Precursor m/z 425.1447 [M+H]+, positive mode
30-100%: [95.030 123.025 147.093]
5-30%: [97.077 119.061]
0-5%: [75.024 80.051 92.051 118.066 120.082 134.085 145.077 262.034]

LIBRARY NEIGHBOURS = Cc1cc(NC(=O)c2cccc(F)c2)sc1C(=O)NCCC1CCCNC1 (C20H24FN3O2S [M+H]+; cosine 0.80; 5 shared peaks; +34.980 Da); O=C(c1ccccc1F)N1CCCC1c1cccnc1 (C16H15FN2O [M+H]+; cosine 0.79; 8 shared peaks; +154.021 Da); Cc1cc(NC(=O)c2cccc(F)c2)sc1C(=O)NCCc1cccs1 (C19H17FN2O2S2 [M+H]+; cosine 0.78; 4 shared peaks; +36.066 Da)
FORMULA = C22H21FN4O2S
NAME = N-[2-(2-cyclopropylpyrimidin-5-yl)ethyl]-5-(3-fluorobenzamido)-3-methylthiophene-2-carboxamide
SMILES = O=C(NCCc1cnc(C2CC2)nc1)c1sc(NC(=O)c2cccc(F)c2)cc1C
INSTRUMENT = Bruker timsTOF Pro 2
COLLISION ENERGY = 60 eV
CCS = 195.5
